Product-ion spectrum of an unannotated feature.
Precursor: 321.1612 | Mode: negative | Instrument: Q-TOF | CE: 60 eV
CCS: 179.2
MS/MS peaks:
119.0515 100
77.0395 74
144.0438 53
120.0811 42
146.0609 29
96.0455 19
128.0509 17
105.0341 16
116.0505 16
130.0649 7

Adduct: [M-H]-
Formula: C20H22N2O2
Smiles: c1(NC(=O)C2CCCN2C(=O)c2ccccc2)ccccc1CC
